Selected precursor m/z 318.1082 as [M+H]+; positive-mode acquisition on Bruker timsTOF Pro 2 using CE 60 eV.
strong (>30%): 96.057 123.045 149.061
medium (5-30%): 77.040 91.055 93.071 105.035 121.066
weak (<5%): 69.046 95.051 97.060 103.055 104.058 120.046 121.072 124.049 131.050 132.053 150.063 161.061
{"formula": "C15H15N3O5", "groups": "carboxylic acid; amide; benzene ring; pyrazole", "smiles": "O=C(O)Cn1ccc(NC(=O)Cc2ccc3c(c2)OCCO3)n1"}
